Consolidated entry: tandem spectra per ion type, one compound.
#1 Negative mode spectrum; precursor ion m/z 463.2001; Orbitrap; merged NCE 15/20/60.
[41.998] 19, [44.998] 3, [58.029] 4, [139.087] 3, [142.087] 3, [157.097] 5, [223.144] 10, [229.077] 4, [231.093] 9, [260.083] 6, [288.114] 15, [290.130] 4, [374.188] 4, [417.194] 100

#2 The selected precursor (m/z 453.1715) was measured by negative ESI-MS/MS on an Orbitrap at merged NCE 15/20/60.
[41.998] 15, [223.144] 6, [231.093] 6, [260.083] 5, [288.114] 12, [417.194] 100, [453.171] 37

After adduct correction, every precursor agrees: 418.2019 from 463.2001 as [M+HCOO]-; 418.2021 from 453.1715 as [M+Cl]-.
{"formula": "C21H27FN4O4", "fragments": "from the [M+HCOO]- precursor, 417.194 C21H26FN4O4-, 374.188 C20H25FN3O3-, 223.144 C12H19N2O2-, 58.029 C2H4NO-, 41.998 CNO-", "smiles": "O1CCCC1CNC(=O)CN1CCC2(CC1)NC(=O)N(Cc1ccc(F)cc1)C2=O"}
